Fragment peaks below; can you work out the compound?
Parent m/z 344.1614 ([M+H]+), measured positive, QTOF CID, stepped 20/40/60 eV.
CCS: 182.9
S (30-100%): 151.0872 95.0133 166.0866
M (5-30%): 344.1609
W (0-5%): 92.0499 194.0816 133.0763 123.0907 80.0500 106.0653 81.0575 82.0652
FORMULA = C18H21N3O4
NAME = N-(3-methyl-1-{6-methyl-1H,2H,3H-pyrido[2,3-b][1,4]oxazin-1-yl}-1-oxobutan-2-yl)furan-2-carboxamide
SMILES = Cc1ccc2c(n1)OCCN2C(=O)C(NC(=O)c1ccco1)C(C)C
